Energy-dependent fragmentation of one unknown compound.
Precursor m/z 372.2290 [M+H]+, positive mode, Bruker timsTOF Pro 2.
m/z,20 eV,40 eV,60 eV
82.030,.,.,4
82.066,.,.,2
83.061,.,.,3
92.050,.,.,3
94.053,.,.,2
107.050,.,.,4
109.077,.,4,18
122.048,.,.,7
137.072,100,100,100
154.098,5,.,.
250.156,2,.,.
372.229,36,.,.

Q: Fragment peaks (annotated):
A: 137.072 C7H9N2O+; 109.077 C6H9N2+
Q: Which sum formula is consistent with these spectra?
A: C21H29N3O3
Q: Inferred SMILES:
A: CCOc1ccc(C2(CNC(=O)c3cn(C)nc3CC)CCOCC2)cc1
